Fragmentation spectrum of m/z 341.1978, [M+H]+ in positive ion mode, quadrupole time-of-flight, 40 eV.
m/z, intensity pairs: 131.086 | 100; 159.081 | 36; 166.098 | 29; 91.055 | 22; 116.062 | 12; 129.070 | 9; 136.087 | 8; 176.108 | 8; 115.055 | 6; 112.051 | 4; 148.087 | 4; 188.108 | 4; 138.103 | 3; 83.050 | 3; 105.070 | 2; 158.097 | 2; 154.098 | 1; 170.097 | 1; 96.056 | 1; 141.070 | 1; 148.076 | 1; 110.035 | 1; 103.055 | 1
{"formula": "C19H24N4O2", "smiles": "Cc1ccc(C2CC2)c(C(=O)NCC2CCOC2c2nnc(C)[nH]2)c1", "name": "2-cyclopropyl-5-methyl-N-{[(2S,3S)-2-(5-methyl-4H-1,2,4-triazol-3-yl)oxolan-3-yl]methyl}benzamide"}
